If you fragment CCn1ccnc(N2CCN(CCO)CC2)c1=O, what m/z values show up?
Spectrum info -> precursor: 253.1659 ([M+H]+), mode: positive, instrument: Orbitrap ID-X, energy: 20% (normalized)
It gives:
(88.0755,22)
(114.0912,72)
(115.0864,78)
(166.0974,1000)
(253.1658,611)
